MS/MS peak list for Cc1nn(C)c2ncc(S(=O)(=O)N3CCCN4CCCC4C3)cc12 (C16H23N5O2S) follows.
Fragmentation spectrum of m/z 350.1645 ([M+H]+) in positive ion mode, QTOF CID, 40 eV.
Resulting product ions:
350.165, 27%; 210.033, 11%; 139.123, 20%; 109.089, 13%; 98.097, 11%; 96.081, 100%; 83.073, 19%; 82.065, 32%
Collision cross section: 183.7
